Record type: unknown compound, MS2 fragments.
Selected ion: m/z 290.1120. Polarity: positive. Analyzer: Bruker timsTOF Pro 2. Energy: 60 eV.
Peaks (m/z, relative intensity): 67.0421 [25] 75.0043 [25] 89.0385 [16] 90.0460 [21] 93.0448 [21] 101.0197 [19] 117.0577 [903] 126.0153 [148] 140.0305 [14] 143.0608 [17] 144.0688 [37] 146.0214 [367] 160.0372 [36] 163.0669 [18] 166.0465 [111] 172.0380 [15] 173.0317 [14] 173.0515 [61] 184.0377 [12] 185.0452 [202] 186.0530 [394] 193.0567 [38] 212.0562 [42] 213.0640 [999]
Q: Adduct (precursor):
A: [M+H]+
Q: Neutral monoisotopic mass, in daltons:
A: 289.1038
Q: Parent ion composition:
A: C12H15F3N3O2+
Q: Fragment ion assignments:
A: 213.0640 C10H8F3N2+; 186.0530 C9H7F3N+; 146.0214 C6H3F3N+
Q: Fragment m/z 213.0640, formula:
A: C10H8F3N2+
Q: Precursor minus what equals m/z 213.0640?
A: C2H7NO2
Q: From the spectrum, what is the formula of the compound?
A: C12H14F3N3O2
Q: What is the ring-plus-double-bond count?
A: 6
Q: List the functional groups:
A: amide, methoxy, aniline nitrogen, pyridine, pyrrolidine, trifluoromethyl
Q: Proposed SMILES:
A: COC1CC(C(N)=O)N(c2cc(C(F)(F)F)ccn2)C1
